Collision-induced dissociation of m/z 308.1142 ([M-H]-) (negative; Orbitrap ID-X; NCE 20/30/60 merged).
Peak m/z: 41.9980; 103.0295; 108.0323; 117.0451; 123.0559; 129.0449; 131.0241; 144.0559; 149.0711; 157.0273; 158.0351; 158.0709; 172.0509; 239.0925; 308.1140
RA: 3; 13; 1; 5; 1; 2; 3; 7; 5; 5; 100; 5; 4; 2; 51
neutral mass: 309.1226
formula: C16H15N5O2
smiles: c1(C#N)ccc(N2CCN(c3ccnc(OC)c3)C(=O)C2)nc1
